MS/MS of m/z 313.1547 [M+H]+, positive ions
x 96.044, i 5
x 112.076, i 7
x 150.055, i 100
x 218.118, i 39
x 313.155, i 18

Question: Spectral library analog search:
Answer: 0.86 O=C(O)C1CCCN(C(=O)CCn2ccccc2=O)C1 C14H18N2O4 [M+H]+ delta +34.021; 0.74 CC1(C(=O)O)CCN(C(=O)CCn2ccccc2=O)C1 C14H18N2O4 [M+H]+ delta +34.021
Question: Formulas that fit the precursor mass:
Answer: C18H20N2O3 (+0.1 ppm), C10H22ClFN6O2 (-0.8 ppm), C11H20N8OS (-2.1 ppm), C13H29ClN2S2 (+4.3 ppm); 17 CHNOPSFCl formulas within 5 ppm
Question: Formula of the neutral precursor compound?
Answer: C18H20N2O3
Question: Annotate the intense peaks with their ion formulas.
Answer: 218.118 C13H16NO2+, 150.055 C8H8NO2+, 112.076 C6H10NO+
Question: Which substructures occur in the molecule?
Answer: amide, benzene ring, pyridine
Question: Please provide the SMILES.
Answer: CC1CN(C(=O)CCn2ccccc2=O)Cc2ccccc2O1
Question: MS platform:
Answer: Orbitrap ID-X
Question: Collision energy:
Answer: NCE 15%
